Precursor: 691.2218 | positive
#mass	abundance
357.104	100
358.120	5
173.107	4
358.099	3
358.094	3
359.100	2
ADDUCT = [2M+Na]+
NEUTRAL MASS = 334.1151
FORMULA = C17H19FN2O2S
SMILES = CCN(CC1CCOC1)C(=O)c1csc(-c2ccc(F)cc2)n1
INSTRUMENT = Bruker timsTOF Pro 2
COLLISION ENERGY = 60 eV
CCS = 254.8
